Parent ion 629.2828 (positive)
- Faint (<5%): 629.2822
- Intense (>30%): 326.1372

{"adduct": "[2M+Na]+", "neutral_mass": "303.1471", "formula": "C17H21NO4", "rdbe": "8", "instrument": "Bruker timsTOF Pro 2", "collision_energy": "20 eV", "ccs": "261.1"}
